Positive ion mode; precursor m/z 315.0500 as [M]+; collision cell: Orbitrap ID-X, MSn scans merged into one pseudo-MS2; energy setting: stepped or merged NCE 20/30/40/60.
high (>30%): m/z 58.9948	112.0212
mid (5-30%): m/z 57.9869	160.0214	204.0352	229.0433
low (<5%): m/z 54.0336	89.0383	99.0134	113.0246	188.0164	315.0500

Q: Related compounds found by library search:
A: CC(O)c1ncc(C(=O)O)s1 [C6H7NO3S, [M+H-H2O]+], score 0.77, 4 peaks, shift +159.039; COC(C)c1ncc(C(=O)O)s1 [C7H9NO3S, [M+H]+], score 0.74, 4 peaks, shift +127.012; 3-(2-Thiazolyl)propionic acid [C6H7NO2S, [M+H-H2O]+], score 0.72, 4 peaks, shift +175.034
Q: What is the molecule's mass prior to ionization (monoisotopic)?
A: 315.0500
Q: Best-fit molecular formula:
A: C15H13N3OS2
Q: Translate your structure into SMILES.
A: c1csc(CCNC(=O)c2cnc3c(S)cccc3c2)n1
